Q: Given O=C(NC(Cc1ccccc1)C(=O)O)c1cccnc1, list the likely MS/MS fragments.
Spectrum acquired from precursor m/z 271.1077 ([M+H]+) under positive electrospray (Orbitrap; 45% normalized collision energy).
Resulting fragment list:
strong (>30%): 106.0287 [C6H4NO+] 134.0475 [C7H6N2O+] 225.1023 [C14H13N2O+]
medium (5-30%): 78.0338 [C5H4N+] 79.0416 [C5H5N+] 80.0494 [C5H6N+] 96.0444 108.0444 [C6H6NO+] 180.0809 196.0758 198.0914 208.0759 [C14H10NO+]
weak (<5%): 111.0315 123.0553 [C6H7N2O+] 130.0652 [C9H8N+] 133.0397 [C7H5N2O+]
